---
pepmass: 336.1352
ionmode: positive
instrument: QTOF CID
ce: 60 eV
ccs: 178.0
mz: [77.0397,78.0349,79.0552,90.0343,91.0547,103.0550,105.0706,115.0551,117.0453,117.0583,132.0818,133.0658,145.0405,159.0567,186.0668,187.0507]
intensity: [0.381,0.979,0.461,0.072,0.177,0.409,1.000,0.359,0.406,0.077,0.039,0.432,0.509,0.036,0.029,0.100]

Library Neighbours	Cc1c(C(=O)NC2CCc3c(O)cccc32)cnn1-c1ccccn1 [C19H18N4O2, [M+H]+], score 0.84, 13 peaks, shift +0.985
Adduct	[M+H]+
Candidate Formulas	C19H17N3O3 (+2.8 ppm), C11H18F5N3O3 (+3.3 ppm), C15H21F3NO2P (+5.1 ppm); 59 CHNOPSFCl formulas within 10 ppm
Formula	C19H17N3O3
Fragments	145.0405 C8H5N2O+; 133.0658 C9H9O+; 105.0706 C8H9+; 79.0552 C6H7+; 78.0349 C5H4N+
Smiles	n1oc(C)c(C(=O)NC2c3ccccc3CC2O)c1-c1ccccn1
